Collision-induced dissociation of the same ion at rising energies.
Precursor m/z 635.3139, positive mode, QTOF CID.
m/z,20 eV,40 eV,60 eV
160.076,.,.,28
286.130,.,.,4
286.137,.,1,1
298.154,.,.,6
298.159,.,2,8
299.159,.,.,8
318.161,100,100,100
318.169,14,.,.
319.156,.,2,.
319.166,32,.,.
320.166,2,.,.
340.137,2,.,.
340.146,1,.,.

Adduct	[2M+H]+
Fragments	318.161 C17H21FN3O2+
Formula	C17H20FN3O2
Smiles	C1NCCN(C(=O)c2c(OC)cnc3ccccc23)CC1(C)F
